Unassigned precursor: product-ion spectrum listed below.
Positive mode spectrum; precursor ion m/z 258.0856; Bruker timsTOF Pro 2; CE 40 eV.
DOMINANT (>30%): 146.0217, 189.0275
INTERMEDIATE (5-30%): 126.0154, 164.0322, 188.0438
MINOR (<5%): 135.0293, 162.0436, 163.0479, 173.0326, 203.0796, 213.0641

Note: [M+H]+ assumed; M = 258.0856 - 1.0073 = 257.0783 Da.
Elemental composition C11H10F3N3O (+2.8 ppm, RDBE 7), picked from 21 formulas within 10 ppm.
Interpreting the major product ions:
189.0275 C7H4F3N2O+, loss of C4H7N
173.0326 C7H4F3N2+, loss of C4H7NO
163.0479 C6H6F3N2+, loss of C5H5NO
146.0217 C6H3F3N+, loss of C5H8N2O
126.0154 C6H2F2N+, loss of C5H9FN2O
Which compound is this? 2-cyano-2,2-dimethyl-N-[4-(trifluoromethyl)pyridin-2-yl]acetamide, C11H10F3N3O, SMILES CC(C)(C#N)C(=O)Nc1cc(C(F)(F)F)ccn1.
